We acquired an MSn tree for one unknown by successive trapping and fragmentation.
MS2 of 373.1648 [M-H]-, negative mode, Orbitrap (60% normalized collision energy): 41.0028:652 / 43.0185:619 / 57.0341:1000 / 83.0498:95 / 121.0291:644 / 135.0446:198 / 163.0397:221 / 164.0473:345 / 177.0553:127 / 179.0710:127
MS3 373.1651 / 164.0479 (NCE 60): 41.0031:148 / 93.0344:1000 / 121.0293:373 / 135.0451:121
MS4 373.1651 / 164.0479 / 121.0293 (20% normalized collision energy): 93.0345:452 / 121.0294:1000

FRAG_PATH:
C21H25O6-, minus C12H17O3 gives C9H8O3-, minus C2H3O gives C7H5O2-
Q: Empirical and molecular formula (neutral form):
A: C21H26O6
Q: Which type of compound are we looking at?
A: Phenylpropanoids and polyketides > Diarylheptanoids > Linear diarylheptanoids
Q: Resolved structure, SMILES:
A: COc1cc(CCC(=O)CC(O)CCc2ccc(O)c(OC)c2)ccc1O
Q: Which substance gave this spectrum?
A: (5S)-5-hydroxy-1,7-bis(4-hydroxy-3-methoxyphenyl)heptan-3-one
Q: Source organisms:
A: Zingiber officinale
